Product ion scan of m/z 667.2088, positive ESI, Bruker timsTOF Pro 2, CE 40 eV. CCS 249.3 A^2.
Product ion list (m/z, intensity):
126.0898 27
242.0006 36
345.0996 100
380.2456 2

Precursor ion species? [2M+Na]+. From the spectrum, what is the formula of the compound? C14H18N4O3S. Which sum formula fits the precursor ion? C28H36N8NaO6S2+. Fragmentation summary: 126.0898 C5H13NNaO+. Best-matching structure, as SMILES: CC(C)N(CCO)C(=O)Nc1nnc(C=Cc2ccco2)s1.
